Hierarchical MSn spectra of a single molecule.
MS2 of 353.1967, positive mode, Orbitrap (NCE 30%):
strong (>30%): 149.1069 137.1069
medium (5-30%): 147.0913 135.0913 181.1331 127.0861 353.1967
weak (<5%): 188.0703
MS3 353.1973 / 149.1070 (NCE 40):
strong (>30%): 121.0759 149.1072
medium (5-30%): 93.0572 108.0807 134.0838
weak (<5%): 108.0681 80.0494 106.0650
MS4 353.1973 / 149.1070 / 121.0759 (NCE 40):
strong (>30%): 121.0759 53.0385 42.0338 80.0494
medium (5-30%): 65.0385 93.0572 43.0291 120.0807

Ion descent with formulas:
C20H25N4O2+, minus C11H12N2O2 gives C9H13N2+, minus C2H4 gives C7H9N2+
Adduct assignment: [M+H]+. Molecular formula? C20H24N4O2. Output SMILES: c1ccc(C(=O)NCc2c3c(nn2C)CCCC3)cc1C(=O)NC1CC1.
